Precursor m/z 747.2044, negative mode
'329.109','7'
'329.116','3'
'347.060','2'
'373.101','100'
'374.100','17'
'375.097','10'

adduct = [2M-H]-
neutral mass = 374.1067
formula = C16H23ClN2O4S
fragments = 329.109 C15H22ClN2O2S-
groups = carboxylic acid, tertiary amine, sulfonamide, benzene ring, piperidine, aryl chloride
smiles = CCN(CC(=O)O)C1CCN(S(=O)(=O)c2cccc(C)c2Cl)CC1
instrument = Bruker timsTOF Pro 2
collision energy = 40 eV
ccs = 250.1
